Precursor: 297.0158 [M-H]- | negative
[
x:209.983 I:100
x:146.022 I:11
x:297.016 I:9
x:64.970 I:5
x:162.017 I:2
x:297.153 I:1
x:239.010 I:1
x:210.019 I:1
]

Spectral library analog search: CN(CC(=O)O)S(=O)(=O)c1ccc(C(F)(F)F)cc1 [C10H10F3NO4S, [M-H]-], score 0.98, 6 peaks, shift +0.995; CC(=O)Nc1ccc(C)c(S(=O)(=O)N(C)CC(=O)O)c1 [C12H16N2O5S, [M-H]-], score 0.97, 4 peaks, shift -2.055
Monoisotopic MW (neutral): 298.0235
Which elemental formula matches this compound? C9H9F3N2O4S
Interpreted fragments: 146.022 C6H3F3N-, 64.970 HO2S-
rdbe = 5
Structure, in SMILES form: C(F)(F)(F)c1ccc(S(=O)(=O)N(C)CC(=O)O)cn1
Instrument: Orbitrap ID-X
Collision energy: NCE 20%
